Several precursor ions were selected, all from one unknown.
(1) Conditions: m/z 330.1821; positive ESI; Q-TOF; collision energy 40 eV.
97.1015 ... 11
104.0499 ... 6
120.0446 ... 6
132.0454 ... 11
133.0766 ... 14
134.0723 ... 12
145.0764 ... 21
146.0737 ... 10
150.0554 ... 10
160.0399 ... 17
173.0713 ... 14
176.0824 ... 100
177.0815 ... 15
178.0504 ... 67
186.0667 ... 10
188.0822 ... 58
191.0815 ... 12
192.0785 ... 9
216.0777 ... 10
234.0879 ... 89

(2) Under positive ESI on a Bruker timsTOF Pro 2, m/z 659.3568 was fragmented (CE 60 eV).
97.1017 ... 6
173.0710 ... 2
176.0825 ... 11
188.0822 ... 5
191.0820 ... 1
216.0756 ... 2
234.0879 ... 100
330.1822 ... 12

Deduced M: 329.1748 from 330.1821 as [M+H]+, 329.1748 from 659.3568 as [2M+H]+.
Q: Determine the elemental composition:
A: C18H23N3O3
Q: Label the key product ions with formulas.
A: from the [M+H]+ precursor, 234.0879 C11H12N3O3+, 188.0822 C10H10N3O+, 176.0824 C9H10N3O+, 160.0399 C9H6NO2+, 133.0766 C8H9N2+
Q: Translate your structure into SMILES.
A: c1(C)nnc(-c2cccc(NC(=O)COC3CCCC(C)C3)c2)o1
Q: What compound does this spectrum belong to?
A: N-[3-(5-methyl-1,3,4-oxadiazol-2-yl)phenyl]-2-[(3-methylcyclohexyl)oxy]acetamide
